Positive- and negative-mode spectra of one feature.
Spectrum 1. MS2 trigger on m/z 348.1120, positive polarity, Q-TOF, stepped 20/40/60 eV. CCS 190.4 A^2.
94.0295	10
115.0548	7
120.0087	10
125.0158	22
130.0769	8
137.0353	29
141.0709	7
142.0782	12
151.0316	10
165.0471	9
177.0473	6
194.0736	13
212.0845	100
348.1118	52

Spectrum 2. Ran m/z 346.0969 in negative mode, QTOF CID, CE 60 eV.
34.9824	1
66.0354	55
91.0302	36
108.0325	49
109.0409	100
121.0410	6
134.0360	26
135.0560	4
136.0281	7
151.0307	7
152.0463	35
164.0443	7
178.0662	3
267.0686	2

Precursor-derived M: 347.1047 from 348.1120 as [M+H]+; 347.1042 from 346.0969 as [M-H]-.
{"formula": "C17H18ClN3O3", "fragments": "from the [M-H]- precursor, 152.0463 C6H6N3O2-; 134.0360 C6H4N3O-; 109.0409 C5H5N2O-; 91.0302 C5H3N2-; 66.0354 C4H4N-", "smiles": "NC(=O)c1c[nH]c(C(=O)N2CC(CO)C(c3ccc(Cl)cc3)C2)c1"}
